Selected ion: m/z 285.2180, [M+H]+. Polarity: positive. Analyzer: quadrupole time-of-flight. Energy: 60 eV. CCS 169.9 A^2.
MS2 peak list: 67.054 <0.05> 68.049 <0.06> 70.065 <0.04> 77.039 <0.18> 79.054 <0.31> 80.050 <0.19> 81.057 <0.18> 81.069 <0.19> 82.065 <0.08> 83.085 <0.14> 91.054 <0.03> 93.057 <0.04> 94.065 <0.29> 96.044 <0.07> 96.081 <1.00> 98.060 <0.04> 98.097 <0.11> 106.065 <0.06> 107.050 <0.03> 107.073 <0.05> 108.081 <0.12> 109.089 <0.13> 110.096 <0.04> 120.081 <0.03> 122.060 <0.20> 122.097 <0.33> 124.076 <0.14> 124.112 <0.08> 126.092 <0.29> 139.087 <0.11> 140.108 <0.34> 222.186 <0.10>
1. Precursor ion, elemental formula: C15H29N2O3+
2. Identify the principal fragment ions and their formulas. 140.108 C8H14NO+; 122.097 C8H12N+; 96.081 C6H10N+
3. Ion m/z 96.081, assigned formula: C6H10N+
4. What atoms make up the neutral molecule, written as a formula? C15H28N2O3
5. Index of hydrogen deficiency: 3
6. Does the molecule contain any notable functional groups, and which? amide; alcohol; tertiary amine; piperidine
7. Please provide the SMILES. NC(=O)CC1(O)CCCN(CCOCC2CCCC2)C1
